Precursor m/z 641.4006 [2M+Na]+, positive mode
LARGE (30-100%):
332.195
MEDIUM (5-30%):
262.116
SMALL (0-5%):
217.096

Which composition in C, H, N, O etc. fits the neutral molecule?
C16H27N3O3
Structural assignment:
CCC(CC)c1cc(CNC(=O)N2CCC(CO)CC2)on1
Name:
4-(hydroxymethyl)-N-{[3-(pentan-3-yl)-1,2-oxazol-5-yl]methyl}piperidine-1-carboxamide
Instrument:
Bruker timsTOF Pro 2
Collision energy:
20/40/60 eV combined
CCS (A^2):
255.9
